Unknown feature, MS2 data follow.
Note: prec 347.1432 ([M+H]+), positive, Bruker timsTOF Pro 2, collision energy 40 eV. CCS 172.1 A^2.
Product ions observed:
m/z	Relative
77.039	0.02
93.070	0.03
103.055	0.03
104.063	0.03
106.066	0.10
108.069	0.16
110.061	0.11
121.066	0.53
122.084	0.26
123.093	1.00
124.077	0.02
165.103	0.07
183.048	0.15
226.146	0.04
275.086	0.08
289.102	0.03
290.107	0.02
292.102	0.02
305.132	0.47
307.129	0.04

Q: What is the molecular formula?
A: C18H22N2O3S
Q: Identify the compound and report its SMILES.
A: CC(=O)N(C)c1cccc(NC(C)c2ccc(S(C)(=O)=O)cc2)c1
